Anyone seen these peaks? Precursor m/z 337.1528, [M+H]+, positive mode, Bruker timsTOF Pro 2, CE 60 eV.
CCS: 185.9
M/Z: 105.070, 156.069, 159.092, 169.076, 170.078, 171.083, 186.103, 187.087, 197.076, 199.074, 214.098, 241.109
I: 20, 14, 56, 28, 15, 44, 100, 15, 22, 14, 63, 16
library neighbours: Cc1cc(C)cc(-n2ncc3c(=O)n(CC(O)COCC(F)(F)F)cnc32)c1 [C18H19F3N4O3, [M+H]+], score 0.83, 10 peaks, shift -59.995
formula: C16H16N8O
fragments: 241.109 C13H13N4O+, 105.070 C8H9+
smiles: Cc1cc(C)cc(-n2ncc3c(=O)n(Cc4nnn(C)n4)cnc32)c1
